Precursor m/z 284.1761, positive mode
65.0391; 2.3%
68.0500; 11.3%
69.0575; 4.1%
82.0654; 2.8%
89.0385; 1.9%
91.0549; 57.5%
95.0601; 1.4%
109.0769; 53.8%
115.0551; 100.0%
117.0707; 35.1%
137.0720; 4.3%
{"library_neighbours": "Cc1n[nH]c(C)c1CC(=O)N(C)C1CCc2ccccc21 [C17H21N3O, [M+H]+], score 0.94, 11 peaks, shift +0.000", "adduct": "[M+H]+", "formula": "C17H21N3O", "fragments": "117.0707 C9H9+; 115.0551 C9H7+; 109.0769 C6H9N2+; 91.0549 C7H7+; 68.0500 C4H6N+", "diagnostic_ions": "91.0549 = benzyl/tropylium", "smiles": "Cc1n[nH]c(C)c1CC(=O)N(C)C1Cc2ccccc2C1", "instrument": "Bruker timsTOF Pro 2", "collision_energy": "60 eV", "ccs": "178.9"}
